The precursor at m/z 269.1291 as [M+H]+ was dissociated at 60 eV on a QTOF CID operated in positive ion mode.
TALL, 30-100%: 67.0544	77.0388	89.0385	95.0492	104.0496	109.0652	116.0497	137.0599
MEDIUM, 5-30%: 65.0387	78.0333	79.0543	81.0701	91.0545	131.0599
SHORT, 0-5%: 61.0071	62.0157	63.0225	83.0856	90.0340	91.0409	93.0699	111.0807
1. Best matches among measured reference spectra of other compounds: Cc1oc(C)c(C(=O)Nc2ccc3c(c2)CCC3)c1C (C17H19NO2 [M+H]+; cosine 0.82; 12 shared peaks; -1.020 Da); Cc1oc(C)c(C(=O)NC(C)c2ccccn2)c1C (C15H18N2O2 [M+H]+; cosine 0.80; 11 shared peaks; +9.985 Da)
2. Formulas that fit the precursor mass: C16H16N2O2 (+2.4 ppm), C14H21O3P (-3.8 ppm), C13H20ClF3 (+4.7 ppm); 19 CHNOPSFCl formulas within 10 ppm
3. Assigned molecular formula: C16H16N2O2
4. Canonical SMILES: Cc1oc(C)c(C(=O)Nc2ccc(CC#N)cc2)c1C
